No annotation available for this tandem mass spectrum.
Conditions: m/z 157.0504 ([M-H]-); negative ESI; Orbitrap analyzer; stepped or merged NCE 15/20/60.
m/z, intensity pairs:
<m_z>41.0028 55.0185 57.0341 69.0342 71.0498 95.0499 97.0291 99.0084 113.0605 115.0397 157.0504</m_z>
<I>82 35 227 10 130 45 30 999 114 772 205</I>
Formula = C7H10O4
Class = Organic acids and derivatives > Keto acids and derivatives > Medium-chain keto acids and derivatives
Smiles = O=C(CCC(=O)O)CC(C)=O
Name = 4,6-DIOXOHEPTANOIC ACID
